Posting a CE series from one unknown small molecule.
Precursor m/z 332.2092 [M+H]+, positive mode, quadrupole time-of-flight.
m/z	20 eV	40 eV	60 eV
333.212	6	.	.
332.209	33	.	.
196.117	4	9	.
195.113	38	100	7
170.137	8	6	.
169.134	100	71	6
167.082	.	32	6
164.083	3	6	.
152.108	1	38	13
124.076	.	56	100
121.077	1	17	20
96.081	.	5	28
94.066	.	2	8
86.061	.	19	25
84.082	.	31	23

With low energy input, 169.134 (C9H17N2O+) is the prominent product ion; with high energy input, 124.076 (C7H10NO+) is.
Fragments: 195.113 C10H15N2O2+; 169.134 C9H17N2O+; 167.082 C8H11N2O2+; 152.108 C9H14NO+; 124.076 C7H10NO+; 121.077 C7H9N2+; 96.081 C6H10N+; 86.061 C4H8NO+
Formula: C17H25N5O2
Smiles: O=C(NC1CCc2cn[nH]c2C1)N1CCC(N2CCCC2=O)CC1
